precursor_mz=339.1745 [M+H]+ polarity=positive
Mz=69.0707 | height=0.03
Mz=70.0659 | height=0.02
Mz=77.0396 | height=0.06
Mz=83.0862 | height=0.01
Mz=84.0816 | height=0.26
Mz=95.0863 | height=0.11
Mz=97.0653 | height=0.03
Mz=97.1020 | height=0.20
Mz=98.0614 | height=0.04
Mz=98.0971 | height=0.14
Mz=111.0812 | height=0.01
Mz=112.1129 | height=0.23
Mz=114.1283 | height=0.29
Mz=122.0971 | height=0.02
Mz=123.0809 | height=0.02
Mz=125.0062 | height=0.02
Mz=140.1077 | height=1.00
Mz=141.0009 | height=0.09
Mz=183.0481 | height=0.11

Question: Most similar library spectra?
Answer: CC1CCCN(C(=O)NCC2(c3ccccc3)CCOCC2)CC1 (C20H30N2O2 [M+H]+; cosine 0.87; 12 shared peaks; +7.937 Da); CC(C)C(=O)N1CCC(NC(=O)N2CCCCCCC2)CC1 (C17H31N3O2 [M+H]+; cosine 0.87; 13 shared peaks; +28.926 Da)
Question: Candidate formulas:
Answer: C17H26N2O3S (+2.4 ppm), C18H19FN6 (+5.0 ppm), C10H20F6N6 (+5.5 ppm), C18H27O4P (+7.5 ppm); 43 CHNOPSFCl formulas within 10 ppm
Question: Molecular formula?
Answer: C17H26N2O3S
Question: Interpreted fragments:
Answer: 140.1077 C8H14NO+, 114.1283 C7H16N+, 84.0816 C5H10N+
Question: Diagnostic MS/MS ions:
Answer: 84.0816 = tetrahydropyridinium (piperidine type); 77.0396 = phenyl
Question: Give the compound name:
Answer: N-[3-(benzenesulfonyl)propyl]-3-ethylpiperidine-1-carboxamide
Question: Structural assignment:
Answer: CCC1CCCN(C(=O)NCCCS(=O)(=O)c2ccccc2)C1
Question: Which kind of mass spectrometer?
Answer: Bruker timsTOF Pro 2
Question: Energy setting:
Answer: 40 eV
Question: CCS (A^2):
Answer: 182.0
